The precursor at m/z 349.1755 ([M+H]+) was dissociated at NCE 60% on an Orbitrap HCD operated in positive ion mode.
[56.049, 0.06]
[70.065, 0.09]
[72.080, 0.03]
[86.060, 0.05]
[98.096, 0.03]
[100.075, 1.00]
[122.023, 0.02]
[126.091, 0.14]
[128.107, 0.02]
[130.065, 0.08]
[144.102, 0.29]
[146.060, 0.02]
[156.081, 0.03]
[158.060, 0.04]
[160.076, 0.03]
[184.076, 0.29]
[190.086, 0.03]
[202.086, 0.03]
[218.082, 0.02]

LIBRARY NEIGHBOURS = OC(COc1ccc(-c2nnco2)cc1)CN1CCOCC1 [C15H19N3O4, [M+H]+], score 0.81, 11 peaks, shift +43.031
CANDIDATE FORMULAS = C18H24N2O5 (-0.9 ppm), C14H28F3O4P (+1.4 ppm), C13H24F4N2O4 (+2.9 ppm), C18H27ClF2O2 (+4.2 ppm), C9H23F3N8OS (+4.2 ppm); 28 CHNOPSFCl formulas within 5 ppm
FORMULA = C18H24N2O5
FRAGMENTS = 184.076 C12H10NO+; 144.102 C7H14NO2+; 100.075 C5H10NO+
SMILES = COC(=O)Cc1c[nH]c2ccc(OCC(O)CN3CCOCC3)cc12
